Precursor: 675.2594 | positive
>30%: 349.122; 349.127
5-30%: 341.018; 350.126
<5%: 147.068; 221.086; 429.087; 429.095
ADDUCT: [2M+Na]+
FORMULA: C15H17F3N4O
RDBE: 8
SMILES: CC(C)c1nnc(CNC(=O)Cc2cc(F)c(F)cc2F)n1C
INSTRUMENT: Bruker timsTOF Pro 2
COLLISION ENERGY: 40 eV
CCS: 242.0
